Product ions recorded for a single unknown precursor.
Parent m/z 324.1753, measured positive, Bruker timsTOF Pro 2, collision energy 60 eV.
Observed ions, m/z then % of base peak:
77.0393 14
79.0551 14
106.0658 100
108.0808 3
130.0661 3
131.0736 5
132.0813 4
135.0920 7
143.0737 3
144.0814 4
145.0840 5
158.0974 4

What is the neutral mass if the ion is [M+H]+? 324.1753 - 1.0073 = 323.1680 Da.
Accurate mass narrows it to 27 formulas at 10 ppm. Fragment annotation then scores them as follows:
C14H19F2N7 +3.2 ppm, 97%
C16H25N3O2S +3.9 ppm, 100%
C13H21N7O3 -7.9 ppm, 100%
C9H22FN9OS +8.7 ppm, 98%
Candidates C16H25N3O2S and C13H21N7O3 share identical fragment coverage; final call C16H25N3O2S (+3.9 ppm, RDBE 6).
Subformula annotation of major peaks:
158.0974 C11H12N+, loss of C5H14N2O2S
144.0814 C10H10N+, loss of C6H16N2O2S
135.0920 C8H11N2+, loss of C8H15NO2S
132.0813 C9H10N+, loss of C7H16N2O2S
131.0736 C9H9N+, loss of C7H17N2O2S
108.0808 C7H10N+, loss of C9H16N2O2S
106.0658 C7H8N+, loss of C9H18N2O2S
79.0551 C6H7+, loss of C10H19N3O2S
77.0393 C6H5+, loss of C10H21N3O2S
The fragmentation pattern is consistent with c1cnc(CN2CCC(N3CCS(=O)(=O)CC3)CC2)c(C)c1, formula C16H25N3O2S.
